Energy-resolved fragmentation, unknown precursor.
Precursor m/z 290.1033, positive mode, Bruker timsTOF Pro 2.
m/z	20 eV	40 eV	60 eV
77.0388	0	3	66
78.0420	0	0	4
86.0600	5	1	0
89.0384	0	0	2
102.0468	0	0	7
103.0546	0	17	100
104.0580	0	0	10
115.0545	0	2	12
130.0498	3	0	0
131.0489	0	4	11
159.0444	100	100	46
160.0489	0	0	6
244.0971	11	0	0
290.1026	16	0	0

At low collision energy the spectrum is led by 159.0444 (C10H7O2+); at high energy, 103.0546 (C8H7+) takes over.
Give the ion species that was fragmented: [M+H]+. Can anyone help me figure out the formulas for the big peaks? 244.0971 C14H14NO3+, 159.0444 C10H7O2+, 131.0489 C9H7O+, 115.0545 C9H7+, 103.0546 C8H7+, 77.0388 C6H5+. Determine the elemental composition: C15H15NO5. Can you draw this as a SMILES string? Cc1c(C(=O)N2CCOC(C(=O)O)C2)oc2ccccc12.
